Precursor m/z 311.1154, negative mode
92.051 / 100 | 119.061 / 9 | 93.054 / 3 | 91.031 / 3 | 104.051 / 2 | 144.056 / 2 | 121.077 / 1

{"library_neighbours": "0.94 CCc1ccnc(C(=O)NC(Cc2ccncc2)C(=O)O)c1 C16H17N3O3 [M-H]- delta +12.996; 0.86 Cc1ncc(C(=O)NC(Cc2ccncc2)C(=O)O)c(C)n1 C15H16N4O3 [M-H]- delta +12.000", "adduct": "[M-H]-", "neutral_mass": "312.1222", "formula": "C16H16N4O3", "fragments": "119.061 C7H7N2-, 92.051 C6H6N-", "smiles": "O=C(NC(Cc1ccncc1)C(=O)O)c1ccnc(C2CC2)n1", "name": "2-[(2-cyclopropylpyrimidin-4-yl)formamido]-3-(pyridin-4-yl)propanoic acid", "instrument": "Bruker timsTOF Pro 2", "collision_energy": "40 eV", "ccs": "174.8"}
